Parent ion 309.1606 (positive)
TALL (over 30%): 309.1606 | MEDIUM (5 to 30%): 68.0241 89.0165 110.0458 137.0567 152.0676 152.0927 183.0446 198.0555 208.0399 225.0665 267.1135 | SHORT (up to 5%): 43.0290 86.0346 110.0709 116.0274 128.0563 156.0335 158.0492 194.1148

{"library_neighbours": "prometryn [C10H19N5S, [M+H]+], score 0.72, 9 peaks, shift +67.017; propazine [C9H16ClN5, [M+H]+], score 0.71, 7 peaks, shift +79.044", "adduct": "[M+H]+", "candidate_formulas": "C14H23F3N2S (-0.3 ppm), C12H20N8S (+0.5 ppm), C9H21FN8OS (-3.2 ppm), C11H21F5N2O2 (+3.3 ppm); 15 CHNOPSFCl formulas within 5 ppm", "formula": "C12H20N8S", "precursor_ion": "C12H21N8S+", "smiles": "CSc1ncn(-c2nc(NC(C)C)nc(NC(C)C)n2)n1", "name": "6-[3-(METHYLSULFANYL)-1H-1,2,4-TRIAZOL-1-YL]-N2,N4-BIS(PROPAN-2-YL)-1,3,5-TRIAZINE-2,4-DIAMINE", "instrument": "Orbitrap ID-X, MSn scans merged into one pseudo-MS2", "collision_energy": "stepped or merged NCE 20/40/45/60"}
